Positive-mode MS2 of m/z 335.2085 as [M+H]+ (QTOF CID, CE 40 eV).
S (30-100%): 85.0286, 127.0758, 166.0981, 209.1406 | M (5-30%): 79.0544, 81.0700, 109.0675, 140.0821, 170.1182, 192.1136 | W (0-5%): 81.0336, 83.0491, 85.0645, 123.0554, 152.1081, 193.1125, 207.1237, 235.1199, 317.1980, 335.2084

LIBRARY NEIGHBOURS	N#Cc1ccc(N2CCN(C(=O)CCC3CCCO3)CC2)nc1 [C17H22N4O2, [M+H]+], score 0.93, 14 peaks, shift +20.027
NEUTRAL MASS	334.2005
FORMULA	C17H26N4O3
FRAGMENTS	209.1406 C10H17N4O+; 166.0981 C8H12N3O+; 127.0758 C7H11O2+; 85.0286 C4H5O2+; 81.0700 C6H9+
GROUPS	amide, methoxy, piperazine, pyrimidine
SMILES	N1(C(=O)CCC2CCCO2)CCN(c2nc(C)cc(OC)n2)CC1
